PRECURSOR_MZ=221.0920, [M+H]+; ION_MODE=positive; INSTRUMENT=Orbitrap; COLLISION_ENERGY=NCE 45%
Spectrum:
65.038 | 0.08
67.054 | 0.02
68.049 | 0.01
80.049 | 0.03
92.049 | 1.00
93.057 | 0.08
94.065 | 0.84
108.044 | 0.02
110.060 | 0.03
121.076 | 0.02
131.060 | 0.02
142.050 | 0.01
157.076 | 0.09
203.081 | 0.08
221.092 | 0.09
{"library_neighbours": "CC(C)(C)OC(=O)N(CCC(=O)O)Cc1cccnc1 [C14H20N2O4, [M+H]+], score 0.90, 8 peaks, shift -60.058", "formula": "C11H12N2O3", "precursor_ion": "C11H13N2O3+", "fragments": "203.081 C11H11N2O2+; 157.076 C10H9N2+; 110.060 C6H8NO+; 94.065 C6H8N+; 93.057 C6H7N+; 92.049 C6H6N+; 80.049 C5H6N+", "rdbe": "7", "groups": "carboxylic acid; lactam; pyridine", "smiles": "O=C(O)C1CC(=O)N(Cc2cccnc2)C1"}
